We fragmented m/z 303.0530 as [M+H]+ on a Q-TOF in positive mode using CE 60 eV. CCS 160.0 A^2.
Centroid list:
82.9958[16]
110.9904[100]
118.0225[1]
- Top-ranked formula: C11H9F3N4OS
- Structure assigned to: 7-(thiophene-2-carbonyl)-3-(trifluoromethyl)-5H,6H,7H,8H-[1,2,4]triazolo[4,3-a]pyrazine
- Predicted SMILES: O=C(c1cccs1)N1CCn2c(nnc2C(F)(F)F)C1
